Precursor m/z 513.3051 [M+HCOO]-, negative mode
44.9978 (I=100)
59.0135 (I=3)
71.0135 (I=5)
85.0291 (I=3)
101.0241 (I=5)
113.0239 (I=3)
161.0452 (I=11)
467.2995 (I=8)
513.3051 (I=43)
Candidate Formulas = C15H37F5N10O (-0.6 ppm), C24H46F2O4S (-3.4 ppm), C26H44O7 (-3.9 ppm); 37 CHNOPSFCl formulas within 5 ppm
Formula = C26H44O7
Class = Prenol lipids / Terpene glycosides
Np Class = Terpenoids / Diterpenoids / Kaurane and Phyllocladane diterpenoids
Groups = alcohol; glycoside
Smiles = CC1(O)CC23CCC4C(C)(C)C(OC5OC(CO)C(O)C(O)C5O)CCC4(C)C2CCC1C3
Reported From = Smallanthus macvaughii
Instrument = Orbitrap ID-X
Collision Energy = stepped or merged NCE 20/30/60
